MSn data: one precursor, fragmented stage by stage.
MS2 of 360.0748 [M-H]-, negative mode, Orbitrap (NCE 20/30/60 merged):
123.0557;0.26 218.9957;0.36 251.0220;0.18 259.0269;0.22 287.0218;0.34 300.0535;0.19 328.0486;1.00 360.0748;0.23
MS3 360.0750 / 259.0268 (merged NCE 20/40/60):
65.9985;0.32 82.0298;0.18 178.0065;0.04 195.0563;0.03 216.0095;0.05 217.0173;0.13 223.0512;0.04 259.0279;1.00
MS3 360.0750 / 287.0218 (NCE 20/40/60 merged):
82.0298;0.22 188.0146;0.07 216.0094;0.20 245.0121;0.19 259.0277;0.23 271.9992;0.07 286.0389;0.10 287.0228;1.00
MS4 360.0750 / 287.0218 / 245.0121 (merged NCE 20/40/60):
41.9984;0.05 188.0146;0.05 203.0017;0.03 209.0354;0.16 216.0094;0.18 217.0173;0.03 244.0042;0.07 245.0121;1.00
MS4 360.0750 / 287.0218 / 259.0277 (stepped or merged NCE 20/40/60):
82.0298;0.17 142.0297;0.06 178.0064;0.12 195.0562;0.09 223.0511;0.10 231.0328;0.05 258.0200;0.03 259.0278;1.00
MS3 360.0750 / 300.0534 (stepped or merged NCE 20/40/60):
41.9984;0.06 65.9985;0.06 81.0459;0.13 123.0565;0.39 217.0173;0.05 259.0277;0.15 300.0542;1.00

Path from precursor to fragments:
C17H15ClN3O4-, minus C2H4O2 gives C15H11ClN3O2-
Identify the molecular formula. C17H16ClN3O4
Give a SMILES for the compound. COC(=O)c1c(NCc2c(C)noc2C)c2cccc(Cl)c2[nH]c1=O
